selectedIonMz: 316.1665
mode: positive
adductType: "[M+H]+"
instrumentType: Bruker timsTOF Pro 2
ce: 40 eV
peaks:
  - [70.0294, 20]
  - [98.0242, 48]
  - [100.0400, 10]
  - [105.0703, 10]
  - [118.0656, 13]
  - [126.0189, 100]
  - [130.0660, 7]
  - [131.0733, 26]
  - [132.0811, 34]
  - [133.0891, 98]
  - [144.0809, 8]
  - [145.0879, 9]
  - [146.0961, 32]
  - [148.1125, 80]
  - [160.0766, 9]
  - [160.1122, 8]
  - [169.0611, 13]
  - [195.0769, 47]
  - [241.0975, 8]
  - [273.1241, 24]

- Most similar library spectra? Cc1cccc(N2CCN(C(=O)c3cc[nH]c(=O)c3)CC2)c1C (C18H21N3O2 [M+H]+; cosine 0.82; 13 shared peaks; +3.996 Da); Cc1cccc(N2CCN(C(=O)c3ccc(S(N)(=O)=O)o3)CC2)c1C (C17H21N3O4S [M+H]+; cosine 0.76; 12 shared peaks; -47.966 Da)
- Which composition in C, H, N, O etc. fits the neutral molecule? C17H21N3O3
- Fragment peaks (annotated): 148.1125 C10H14N+; 133.0891 C9H11N+; 126.0189 C5H4NO3+
- Structure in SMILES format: COc1cc(C(=O)N2CCN(c3cccc(C)c3C)CC2)on1
- Identified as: 1-(2,3-dimethylphenyl)-4-(3-methoxy-1,2-oxazole-5-carbonyl)piperazine
